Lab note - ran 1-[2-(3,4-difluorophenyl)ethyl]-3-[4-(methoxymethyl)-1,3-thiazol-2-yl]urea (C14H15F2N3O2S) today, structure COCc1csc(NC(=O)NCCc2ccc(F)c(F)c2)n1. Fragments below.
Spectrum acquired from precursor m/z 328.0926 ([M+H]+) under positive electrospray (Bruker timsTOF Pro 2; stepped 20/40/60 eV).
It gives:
- Major (> 30 %): 113.0174 [C4H5N2S+] / 296.0672 [C13H12F2N3OS+]
- Moderate (5–30 %): 70.9957 / 276.0608 / 86.0065
- Minor (≤ 5 %): 69.0454 [C3H5N2+] / 247.0345 / 141.0516 [C8H7F2+]
